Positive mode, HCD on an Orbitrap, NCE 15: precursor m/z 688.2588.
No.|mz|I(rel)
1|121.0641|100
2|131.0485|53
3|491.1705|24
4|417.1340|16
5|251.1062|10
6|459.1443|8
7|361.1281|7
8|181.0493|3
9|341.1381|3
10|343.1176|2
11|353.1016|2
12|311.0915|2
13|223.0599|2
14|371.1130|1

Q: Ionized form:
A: [M+NH4]+
Q: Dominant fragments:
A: 491.1705 C28H27O8+; 459.1443 C27H23O7+; 417.1340 C25H21O6+; 361.1281 C19H21O7+; 251.1062 C17H15O2+; 181.0493 C9H9O4+; 131.0485 C9H7O+; 121.0641 C8H9O+
Q: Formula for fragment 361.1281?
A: C19H21O7+
Q: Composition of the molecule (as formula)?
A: C34H38O14
Q: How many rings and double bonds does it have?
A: 16
Q: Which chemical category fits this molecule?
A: Prenol lipids / Terpene glycosides
Q: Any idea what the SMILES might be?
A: COC(=O)C1=COC(OC2OC(CO)C(O)C(O)C2O)C(=CCOC(=O)C=Cc2ccccc2)C1CC(=O)OCCc1ccc(O)cc1
